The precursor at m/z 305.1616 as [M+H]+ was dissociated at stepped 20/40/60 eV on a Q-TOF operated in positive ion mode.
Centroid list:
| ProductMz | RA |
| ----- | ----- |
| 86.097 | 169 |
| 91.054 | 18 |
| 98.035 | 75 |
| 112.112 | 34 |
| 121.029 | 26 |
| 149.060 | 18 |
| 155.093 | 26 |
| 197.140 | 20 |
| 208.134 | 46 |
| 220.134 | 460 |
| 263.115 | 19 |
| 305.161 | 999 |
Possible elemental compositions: C10H23F3N4OS (-0.5 ppm), C15H20N4O3 (+2.6 ppm), C14H24O7 (+7.0 ppm); 20 CHNOPSFCl formulas within 10 ppm
Identify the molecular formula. C15H20N4O3
Product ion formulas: 220.134 C13H18NO2+; 208.134 C12H18NO2+; 112.112 C7H14N+; 98.035 C3H4N3O+; 86.097 C5H12N+
Elucidated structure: CCCN(Cc1nc(=O)[nH][nH]1)CC1COc2ccccc2O1
